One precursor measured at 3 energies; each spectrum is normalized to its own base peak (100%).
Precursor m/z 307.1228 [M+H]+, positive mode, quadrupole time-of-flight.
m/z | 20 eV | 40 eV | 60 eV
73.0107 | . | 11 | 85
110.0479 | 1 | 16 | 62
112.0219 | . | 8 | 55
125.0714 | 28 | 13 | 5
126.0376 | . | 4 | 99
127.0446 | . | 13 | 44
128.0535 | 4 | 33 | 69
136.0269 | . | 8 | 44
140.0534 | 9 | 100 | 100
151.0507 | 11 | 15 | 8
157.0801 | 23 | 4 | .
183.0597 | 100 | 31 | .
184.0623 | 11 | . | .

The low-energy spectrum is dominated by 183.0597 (C8H11N2OS+), the high-energy spectrum by 140.0534 (C7H10NS+).
Fragmentation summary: 183.0597 C8H11N2OS+, 157.0801 C7H13N2S+, 151.0507 C7H7N2O2+, 140.0534 C7H10NS+, 136.0269 C6H4N2O2+, 128.0535 C6H10NS+, 126.0376 C6H8NS+, 125.0714 C6H9N2O+. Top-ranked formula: C14H18N4O2S. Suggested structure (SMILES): COc1ncccc1NC(=O)NCC(C)c1ncc(C)s1.
